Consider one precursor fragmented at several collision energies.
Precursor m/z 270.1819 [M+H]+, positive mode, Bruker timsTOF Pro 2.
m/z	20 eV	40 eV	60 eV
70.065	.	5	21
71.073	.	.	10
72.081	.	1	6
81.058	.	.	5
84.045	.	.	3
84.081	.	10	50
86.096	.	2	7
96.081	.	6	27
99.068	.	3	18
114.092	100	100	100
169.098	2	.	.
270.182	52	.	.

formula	C13H23N3O3
smiles	CC1CN(CC(=O)NC2CCCCNC2=O)CCO1
name	2-(2-methylmorpholin-4-yl)-N-(2-oxoazepan-3-yl)acetamide
